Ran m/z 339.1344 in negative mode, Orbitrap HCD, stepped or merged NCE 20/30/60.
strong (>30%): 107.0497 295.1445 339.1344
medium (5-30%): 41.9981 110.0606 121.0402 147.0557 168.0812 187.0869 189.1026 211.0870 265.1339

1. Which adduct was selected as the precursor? [M-H]-
2. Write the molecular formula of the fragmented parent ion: C19H19N2O4-
3. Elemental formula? C19H20N2O4
4. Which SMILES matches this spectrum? O=C(O)c1cncc(C(=O)N2CCC(COCc3ccccc3)C2)c1
